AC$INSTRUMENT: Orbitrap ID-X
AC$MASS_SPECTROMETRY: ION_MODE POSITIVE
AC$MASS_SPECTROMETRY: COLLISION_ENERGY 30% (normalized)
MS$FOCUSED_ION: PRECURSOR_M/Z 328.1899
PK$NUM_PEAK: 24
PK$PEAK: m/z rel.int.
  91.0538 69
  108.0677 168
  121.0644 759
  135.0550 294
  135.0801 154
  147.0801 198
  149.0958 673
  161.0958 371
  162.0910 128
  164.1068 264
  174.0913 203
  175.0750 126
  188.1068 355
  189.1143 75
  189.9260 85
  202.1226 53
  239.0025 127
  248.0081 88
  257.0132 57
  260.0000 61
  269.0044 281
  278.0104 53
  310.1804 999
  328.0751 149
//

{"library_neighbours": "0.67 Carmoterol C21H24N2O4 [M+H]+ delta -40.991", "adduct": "[M+H-H2O]+", "formula": "C20H27NO4", "fragments": "310.1804 C20H24NO2+; 188.1068 C12H14NO+; 174.0913 C11H12NO+; 164.1068 C10H14NO+; 161.0958 C11H13O+; 149.0958 C10H13O+; 147.0801 C10H11O+; 121.0644 C8H9O+", "neutral_losses": "H2O (water) to 310.1804", "groups": "alcohol; methoxy; secondary amine; benzene ring", "smiles": "COc1ccc(C(O)C(C)NC(C)C(O)c2ccc(OC)cc2)cc1", "name": "2-{[2-hydroxy-2-(4-methoxyphenyl)-1-methylethyl]amino}-1-(4-methoxyphenyl)-1-propanol"}
